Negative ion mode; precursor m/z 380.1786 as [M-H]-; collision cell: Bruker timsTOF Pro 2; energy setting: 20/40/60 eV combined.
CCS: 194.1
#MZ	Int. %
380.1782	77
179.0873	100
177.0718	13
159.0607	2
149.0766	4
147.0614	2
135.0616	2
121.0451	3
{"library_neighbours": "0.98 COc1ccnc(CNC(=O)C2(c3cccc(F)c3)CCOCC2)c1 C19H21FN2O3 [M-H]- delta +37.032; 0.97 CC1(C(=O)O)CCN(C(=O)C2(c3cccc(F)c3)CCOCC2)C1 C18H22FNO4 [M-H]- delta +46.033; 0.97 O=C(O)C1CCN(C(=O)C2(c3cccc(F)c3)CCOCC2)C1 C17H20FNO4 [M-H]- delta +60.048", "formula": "C22H24FN3O2", "precursor_ion": "C22H23FN3O2-", "groups": "amide; benzene ring; imidazole; aryl fluoride", "smiles": "Cc1ccc2c(c1)nc(CNC(=O)C1(c3cccc(F)c3)CCOCC1)n2C"}
